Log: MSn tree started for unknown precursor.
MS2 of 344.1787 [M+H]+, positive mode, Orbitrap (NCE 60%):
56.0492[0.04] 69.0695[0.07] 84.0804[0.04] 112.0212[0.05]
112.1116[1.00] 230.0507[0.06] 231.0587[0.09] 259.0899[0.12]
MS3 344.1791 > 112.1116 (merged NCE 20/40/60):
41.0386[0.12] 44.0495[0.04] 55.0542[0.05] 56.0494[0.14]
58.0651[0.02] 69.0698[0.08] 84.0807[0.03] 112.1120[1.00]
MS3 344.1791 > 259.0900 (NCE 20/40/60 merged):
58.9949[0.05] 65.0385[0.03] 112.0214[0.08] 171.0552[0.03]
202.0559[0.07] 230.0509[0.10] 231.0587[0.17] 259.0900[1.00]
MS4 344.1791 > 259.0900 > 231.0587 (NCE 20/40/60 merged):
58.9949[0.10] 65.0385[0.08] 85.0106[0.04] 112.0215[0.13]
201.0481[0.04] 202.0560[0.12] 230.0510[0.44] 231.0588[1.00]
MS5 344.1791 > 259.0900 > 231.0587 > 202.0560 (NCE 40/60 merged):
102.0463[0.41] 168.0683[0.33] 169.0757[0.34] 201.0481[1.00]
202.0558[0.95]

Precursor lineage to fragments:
C19H26N3OS+ -(C12H12N2OS)-> C7H14N+
C19H26N3OS+ -(C5H11N)-> C14H15N2OS+ -(C2H4)-> C12H11N2OS+ -(CHO)-> C11H10N2S+
Neutral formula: C19H25N3OS. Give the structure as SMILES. CCOc1ccc(-c2ccc(SCCN3CCCCC3)nn2)cc1.
